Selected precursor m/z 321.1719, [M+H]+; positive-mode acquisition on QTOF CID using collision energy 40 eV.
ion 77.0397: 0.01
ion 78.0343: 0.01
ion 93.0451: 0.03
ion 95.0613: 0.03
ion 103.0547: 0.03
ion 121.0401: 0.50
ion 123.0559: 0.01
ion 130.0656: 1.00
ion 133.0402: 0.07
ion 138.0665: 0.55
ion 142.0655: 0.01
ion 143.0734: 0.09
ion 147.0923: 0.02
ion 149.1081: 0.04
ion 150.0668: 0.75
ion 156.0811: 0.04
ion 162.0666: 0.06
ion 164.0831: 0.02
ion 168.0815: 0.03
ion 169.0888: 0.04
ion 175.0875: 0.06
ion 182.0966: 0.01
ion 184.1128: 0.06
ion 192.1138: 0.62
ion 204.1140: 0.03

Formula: C19H20N4O
Fragments: 192.1138 C10H14N3O+, 150.0668 C7H8N3O+, 138.0665 C6H8N3O+, 130.0656 C9H8N+, 121.0401 C6H5N2O+
Smiles: O=C(NCc1cc2ccccc2[nH]1)c1ccc(NCC2CC2)nc1
